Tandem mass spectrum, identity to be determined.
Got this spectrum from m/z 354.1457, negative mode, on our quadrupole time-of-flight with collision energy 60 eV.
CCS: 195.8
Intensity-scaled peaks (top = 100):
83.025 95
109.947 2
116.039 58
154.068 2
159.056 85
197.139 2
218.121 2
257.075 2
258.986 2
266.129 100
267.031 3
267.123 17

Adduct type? [M-H]-. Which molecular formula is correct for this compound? C19H21N3O4. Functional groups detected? carboxylic acid, amide, benzene ring, pyrrolidine. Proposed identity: 1-[3-(5-methyl-1,2,4-oxadiazol-3-yl)benzoyl]-octahydro-1H-indole-2-carboxylic acid. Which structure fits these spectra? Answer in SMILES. Cc1nc(-c2cccc(C(=O)N3C(C(=O)O)CC4CCCCC43)c2)no1.
